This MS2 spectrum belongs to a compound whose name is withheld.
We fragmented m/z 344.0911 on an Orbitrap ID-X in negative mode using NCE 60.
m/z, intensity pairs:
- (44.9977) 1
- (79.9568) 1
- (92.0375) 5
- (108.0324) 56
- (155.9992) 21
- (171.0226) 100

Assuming [M+HCOO]-, subtracting the adduct gives 344.0911 - 44.9982 = 299.0929 Da for the neutral.
Accurate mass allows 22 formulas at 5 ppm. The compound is C12H17N3O4S (-3.6 ppm, 6 rings plus double bonds).
Fragment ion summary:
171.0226 C6H7N2O2S-, loss of C7H11NO4
155.9992 C5H4N2O2S-, loss of C8H14NO4
108.0324 C5H4N2O-, loss of C8H14NO5S
92.0375 C5H4N2-, loss of C8H14NO6S
Substructures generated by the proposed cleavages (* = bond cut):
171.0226 *Nc1ccc(S(C)(=O)=O)nc1
155.9992 *Nc1ccc(S(*)(=O)=O)nc1
92.0375 *Nc1ccc(*)nc1
Identified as 3-(6-methanesulfonylpyridin-3-yl)-1-(oxan-4-yl)urea (C12H17N3O4S); SMILES: CS(=O)(=O)c1ccc(NC(=O)NC2CCOCC2)cn1
